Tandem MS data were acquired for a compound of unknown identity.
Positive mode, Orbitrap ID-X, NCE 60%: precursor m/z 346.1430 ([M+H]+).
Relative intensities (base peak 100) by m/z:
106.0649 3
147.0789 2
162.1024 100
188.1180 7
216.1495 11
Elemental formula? C17H20ClN5O
SMILES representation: Clc1cnc(OC2CCN(c3ncnc4c3CCCC4)CC2)nc1
